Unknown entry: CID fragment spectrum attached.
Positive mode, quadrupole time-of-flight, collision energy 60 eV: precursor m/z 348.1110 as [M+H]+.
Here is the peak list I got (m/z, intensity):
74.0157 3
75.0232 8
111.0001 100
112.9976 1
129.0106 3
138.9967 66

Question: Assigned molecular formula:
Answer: C17H18ClN3O3
Question: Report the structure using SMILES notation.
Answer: CC1OCCN(C(=O)c2ccc(Cl)cc2)C1c1nc(C2CC2)no1
